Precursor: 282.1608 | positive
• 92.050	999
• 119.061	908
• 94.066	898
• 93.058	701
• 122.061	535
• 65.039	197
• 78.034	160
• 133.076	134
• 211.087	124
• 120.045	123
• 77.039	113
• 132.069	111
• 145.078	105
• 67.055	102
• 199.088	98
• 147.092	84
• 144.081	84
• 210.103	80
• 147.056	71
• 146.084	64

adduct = [M+H]+
neutral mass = 281.1528
formula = C17H19N3O
fragments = 122.061 C7H8NO+; 119.061 C7H7N2+; 94.066 C6H8N+; 93.058 C6H7N+; 92.050 C6H6N+
rdbe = 10
smiles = Cc1ccc(C(=O)N2CCC(C)Nc3ccccc32)cn1
instrument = Bruker timsTOF Pro 2
collision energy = 60 eV
ccs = 166.9
